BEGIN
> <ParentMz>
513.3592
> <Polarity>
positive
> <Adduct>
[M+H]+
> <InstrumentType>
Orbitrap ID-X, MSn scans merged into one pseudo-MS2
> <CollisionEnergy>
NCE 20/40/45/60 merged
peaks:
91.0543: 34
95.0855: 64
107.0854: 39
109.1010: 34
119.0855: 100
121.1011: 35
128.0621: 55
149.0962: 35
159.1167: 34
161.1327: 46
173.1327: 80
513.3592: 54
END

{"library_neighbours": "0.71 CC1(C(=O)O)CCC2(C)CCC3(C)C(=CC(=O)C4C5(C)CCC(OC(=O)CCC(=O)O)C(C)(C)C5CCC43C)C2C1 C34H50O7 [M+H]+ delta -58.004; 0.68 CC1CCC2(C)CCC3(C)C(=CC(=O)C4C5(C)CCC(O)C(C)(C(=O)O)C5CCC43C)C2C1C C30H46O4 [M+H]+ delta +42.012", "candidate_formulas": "C22H49FN6O4S (-0.2 ppm), C27H49ClF4N2 (-0.2 ppm), C26H50F2O7 (-1.0 ppm), C28H44F4N4 (+3.3 ppm), C32H48O5 (+3.4 ppm); 45 CHNOPSFCl formulas within 5 ppm", "formula": "C32H48O5", "precursor_ion": "C32H49O5+", "class": "Lipids and lipid-like molecules > Prenol lipids > Triterpenoids", "smiles": "CC(=O)OC1CCC2(C)C(CCC3(C)C2C(=O)C=C2C4C(C)C(C)CCC4(C)CCC23C)C1(C)C(=O)O", "name": "AKBA", "main_family": "Burseraceae"}
